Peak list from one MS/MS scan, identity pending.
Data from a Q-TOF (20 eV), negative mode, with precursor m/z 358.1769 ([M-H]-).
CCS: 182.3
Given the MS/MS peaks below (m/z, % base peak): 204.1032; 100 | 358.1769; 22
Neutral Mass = 359.1845
Precursor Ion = C19H24N3O4-
Fragments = 204.1032 C12H14NO2-
Formula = C19H25N3O4
Rdbe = 9
Groups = carboxylic acid; amide; urea; benzene ring; piperidine
Smiles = NC(=O)C1CCC(NC(=O)N2CCC(c3ccccc3C(=O)O)CC2)C1
Name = rac-2-(1-{[(1R,3S)-3-carbamoylcyclopentyl]carbamoyl}piperidin-4-yl)benzoic acid
